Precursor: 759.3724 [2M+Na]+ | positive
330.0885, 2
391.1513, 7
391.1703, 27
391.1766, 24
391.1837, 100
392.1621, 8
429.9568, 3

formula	C22H25FN2O2
instrument	Bruker timsTOF Pro 2
collision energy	20/40/60 eV combined
ccs	271.1
